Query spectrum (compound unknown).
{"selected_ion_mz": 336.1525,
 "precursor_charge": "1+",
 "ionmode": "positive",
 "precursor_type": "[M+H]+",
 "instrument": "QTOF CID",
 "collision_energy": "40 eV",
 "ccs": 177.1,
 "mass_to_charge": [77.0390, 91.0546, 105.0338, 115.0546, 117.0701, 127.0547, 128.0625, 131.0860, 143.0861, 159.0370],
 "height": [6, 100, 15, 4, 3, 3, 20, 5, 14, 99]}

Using [M+H]+, the arithmetic 336.1525 - 1.0073 gives 335.1452 Da for M.
45 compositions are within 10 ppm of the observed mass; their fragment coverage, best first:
C12H17N9O3 -0.6 ppm, 100%
C17H19F2N3O2 +2.1 ppm, 100%
C20H18FN3O +5.5 ppm, 100%
No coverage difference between C17H19F2N3O2 and C12H17N9O3 was observed; formula = C17H19F2N3O2 (+2.1 ppm, RDBE 9).
Explained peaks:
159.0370 C6H5F2N2O+, loss of C11H15NO
131.0860 C10H11+, loss of C7H9F2N3O2
115.0546 C9H7+, loss of C8H13F2N3O2
91.0546 C7H7+, loss of C10H13F2N3O2
77.0390 C6H5+, loss of C11H15F2N3O2; phenyl
Cleaved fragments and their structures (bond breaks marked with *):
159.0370 *C(=O)c1cc(C(F)F)n(C)n1
131.0860 *C1CC(*)(c2ccccc2)C1
77.0390 *c1ccccc1
Final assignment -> 5-(difluoromethyl)-1-methyl-N-[(1r,3r)-3-(hydroxymethyl)-3-phenylcyclobutyl]-1H-pyrazole-3-carboxamide, C17H19F2N3O2, c1cccc(C2(CO)CC(NC(=O)c3cc(C(F)F)n(C)n3)C2)c1
